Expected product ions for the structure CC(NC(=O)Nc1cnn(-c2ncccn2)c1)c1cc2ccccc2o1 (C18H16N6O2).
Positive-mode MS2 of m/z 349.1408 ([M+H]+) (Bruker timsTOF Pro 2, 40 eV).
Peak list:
# STRONG (over 30%)
145.0651 [C10H9O+]	188.0568 [C8H6N5O+]
# MEDIUM (5 to 30%)
117.0702 [C9H9+]	115.0545 [C9H7+]
# WEAK (up to 5%)
127.0545 [C10H7+]	161.0464	91.0547 [C7H7+]	133.0515 [C6H5N4+]	132.0560	106.0403
CCS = 188.0
